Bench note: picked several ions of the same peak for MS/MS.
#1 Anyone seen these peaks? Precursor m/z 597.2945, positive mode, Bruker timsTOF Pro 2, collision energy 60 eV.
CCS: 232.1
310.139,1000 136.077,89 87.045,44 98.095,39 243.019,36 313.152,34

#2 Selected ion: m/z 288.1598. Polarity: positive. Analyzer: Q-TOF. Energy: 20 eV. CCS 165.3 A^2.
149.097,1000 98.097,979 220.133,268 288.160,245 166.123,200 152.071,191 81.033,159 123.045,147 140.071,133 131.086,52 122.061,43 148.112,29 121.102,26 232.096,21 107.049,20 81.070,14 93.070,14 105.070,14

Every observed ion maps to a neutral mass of 287.1526 from 597.2945 as [2M+Na]+; 287.1525 from 288.1598 as [M+H]+.
Neutral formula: C17H21NO3. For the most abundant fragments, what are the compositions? from the [M+H]+ precursor, 220.133 C13H18NO2+, 166.123 C10H16NO+, 152.071 C8H10NO2+, 149.097 C10H13O+, 98.097 C6H12N+. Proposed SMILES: CC1CCN(C(=O)CCc2ccco2)C(c2ccco2)C1. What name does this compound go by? 3-(furan-2-yl)-1-[2-(furan-2-yl)-4-methylpiperidin-1-yl]propan-1-one.
